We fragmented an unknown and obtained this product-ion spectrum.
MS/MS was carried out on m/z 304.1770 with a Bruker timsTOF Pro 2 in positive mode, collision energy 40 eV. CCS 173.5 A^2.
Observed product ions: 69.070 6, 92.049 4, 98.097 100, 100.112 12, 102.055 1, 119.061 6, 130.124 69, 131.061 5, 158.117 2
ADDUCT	[M+H]+
FORMULA	C15H21N5O2
SMILES	C(NCc1nnnn1-c1ccccc1)(C(=O)OC)C(C)(C)C
